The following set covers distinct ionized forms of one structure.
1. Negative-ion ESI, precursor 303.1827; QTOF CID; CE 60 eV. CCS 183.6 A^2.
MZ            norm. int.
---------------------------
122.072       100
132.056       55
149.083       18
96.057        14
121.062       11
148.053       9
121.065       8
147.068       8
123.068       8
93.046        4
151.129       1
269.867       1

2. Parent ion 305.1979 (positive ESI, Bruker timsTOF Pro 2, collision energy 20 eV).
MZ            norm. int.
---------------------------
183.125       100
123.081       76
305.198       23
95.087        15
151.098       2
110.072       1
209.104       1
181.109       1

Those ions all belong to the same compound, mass 304.1900 from 303.1827 as [M-H]-, 304.1906 from 305.1979 as [M+H]+.
Candidate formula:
C16H24N4O2
Which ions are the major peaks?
from the [M+H]+ precursor, 183.125 C8H15N4O+; 123.081 C8H11O+; 95.087 C7H11+
What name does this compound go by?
2-cyclopentylidene-1-[(2S,4R)-4-methoxy-2-(3-methyl-1H-1,2,4-triazol-5-yl)pyrrolidin-1-yl]propan-1-one
SMILES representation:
COC1CC(c2nc(C)n[nH]2)N(C(=O)C(C)=C2CCCC2)C1
